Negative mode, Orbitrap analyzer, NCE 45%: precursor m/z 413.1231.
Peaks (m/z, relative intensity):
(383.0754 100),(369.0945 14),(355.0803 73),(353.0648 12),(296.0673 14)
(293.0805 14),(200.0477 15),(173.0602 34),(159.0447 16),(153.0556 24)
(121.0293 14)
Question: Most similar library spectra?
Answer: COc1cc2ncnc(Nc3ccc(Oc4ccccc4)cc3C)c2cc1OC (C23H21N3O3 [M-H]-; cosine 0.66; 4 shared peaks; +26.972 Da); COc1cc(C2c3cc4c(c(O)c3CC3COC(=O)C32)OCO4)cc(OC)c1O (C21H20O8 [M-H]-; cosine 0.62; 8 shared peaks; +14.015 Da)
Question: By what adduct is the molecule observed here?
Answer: [M-H]-
Question: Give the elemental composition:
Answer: C22H22O8
Question: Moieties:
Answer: lactone; phenol; methoxy; benzene ring
Question: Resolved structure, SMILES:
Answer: COc1cc(C2c3cc4c(c(O)c3CC3COC(=O)C32)OCO4)cc(OC)c1OC
Question: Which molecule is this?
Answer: beta-Peltatin
